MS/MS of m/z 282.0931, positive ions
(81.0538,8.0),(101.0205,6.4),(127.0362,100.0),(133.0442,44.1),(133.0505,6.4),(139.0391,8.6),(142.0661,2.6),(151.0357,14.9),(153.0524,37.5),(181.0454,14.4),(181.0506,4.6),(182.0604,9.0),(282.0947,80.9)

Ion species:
[M+H-CH3OH]+
Neutral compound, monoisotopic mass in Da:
313.1126
Best-fit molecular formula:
C15H17F2NO4
Which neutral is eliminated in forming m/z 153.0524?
C5H7NO3
Report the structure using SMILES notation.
COCCN(CC(=O)O)C(=O)C1CC1c1c(F)cccc1F
Identify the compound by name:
2-{1-[2-(2,6-difluorophenyl)cyclopropyl]-N-(2-methoxyethyl)formamido}acetic acid
Which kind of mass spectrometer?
Bruker timsTOF Pro 2
Energy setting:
stepped 20/40/60 eV
